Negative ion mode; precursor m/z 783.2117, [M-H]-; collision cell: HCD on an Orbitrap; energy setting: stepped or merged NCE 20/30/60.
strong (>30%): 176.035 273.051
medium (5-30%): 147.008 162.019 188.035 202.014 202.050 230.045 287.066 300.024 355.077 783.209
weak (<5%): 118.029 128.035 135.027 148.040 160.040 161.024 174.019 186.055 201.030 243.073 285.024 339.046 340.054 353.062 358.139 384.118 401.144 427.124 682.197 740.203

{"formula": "C38H37ClN8O7S", "name": "dBET1", "smiles": "Cc1sc2c(c1C)C(c1ccc(Cl)cc1)=NC(CC(=O)NCCCCNC(=O)COc1cccc3c1C(=O)N(C1CCC(=O)NC1=O)C3=O)c1nnc(C)n1-2"}
